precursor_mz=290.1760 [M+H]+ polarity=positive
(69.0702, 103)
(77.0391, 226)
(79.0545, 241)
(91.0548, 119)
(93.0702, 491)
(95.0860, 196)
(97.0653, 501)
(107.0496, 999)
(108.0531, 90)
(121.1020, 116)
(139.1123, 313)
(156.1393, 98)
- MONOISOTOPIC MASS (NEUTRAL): 289.1678
- Anyone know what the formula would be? C17H23NO3
- Main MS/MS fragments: 107.0496 C7H7O+, 97.0653 C6H9O+, 93.0702 C7H9+
- Any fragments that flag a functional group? 91.0548 = benzyl/tropylium; 77.0391 = phenyl
- Unsaturation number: 7
- What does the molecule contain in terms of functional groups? amide, phenol, benzene ring
- Structure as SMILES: CC1(C)C(NC(=O)Cc2ccccc2O)C2CCCOC21
- Instrument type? Bruker timsTOF Pro 2
- CE: 40 eV
- CCS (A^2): 167.3
